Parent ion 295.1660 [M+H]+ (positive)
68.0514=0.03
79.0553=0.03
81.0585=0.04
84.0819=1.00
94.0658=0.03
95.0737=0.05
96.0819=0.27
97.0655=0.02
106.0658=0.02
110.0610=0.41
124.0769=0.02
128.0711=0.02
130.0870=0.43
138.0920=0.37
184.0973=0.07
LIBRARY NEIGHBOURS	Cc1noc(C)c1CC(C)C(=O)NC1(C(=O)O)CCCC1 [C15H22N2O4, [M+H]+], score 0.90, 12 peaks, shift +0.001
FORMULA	C15H22N2O4
DIAGNOSTIC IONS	84.0819 = tetrahydropyridinium (piperidine type)
SMILES	C(=O)(O)C1CCCCN1C(=O)C(C)Cc1c(C)noc1C
INSTRUMENT	Bruker timsTOF Pro 2
COLLISION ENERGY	40 eV
CCS	164.6
